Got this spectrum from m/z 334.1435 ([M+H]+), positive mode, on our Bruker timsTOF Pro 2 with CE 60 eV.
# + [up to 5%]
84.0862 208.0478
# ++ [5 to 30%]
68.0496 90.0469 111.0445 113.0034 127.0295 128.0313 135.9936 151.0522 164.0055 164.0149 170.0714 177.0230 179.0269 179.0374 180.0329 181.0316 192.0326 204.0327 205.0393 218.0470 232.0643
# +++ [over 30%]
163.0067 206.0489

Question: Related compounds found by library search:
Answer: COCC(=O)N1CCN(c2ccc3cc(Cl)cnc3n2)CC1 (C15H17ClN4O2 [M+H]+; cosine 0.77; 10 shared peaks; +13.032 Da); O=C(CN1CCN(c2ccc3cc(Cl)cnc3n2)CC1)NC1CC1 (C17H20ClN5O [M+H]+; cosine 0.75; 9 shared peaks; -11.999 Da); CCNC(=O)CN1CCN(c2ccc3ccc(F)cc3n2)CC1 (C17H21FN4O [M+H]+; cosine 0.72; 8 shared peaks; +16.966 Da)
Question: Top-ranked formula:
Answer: C16H20ClN5O
Question: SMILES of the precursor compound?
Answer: CN(C)CC(=O)N1CCN(c2ccc3cc(Cl)cnc3n2)CC1
